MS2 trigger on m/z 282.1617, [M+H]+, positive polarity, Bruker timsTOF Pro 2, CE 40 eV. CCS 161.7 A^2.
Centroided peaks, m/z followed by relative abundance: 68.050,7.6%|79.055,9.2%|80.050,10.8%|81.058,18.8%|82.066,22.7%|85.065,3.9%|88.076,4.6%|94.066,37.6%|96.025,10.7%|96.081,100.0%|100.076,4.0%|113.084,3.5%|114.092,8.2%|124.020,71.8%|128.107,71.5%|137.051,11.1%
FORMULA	C14H20FN3O2
SMILES	COC1CC(CN(C)C(=O)c2ccncc2F)N(C)C1
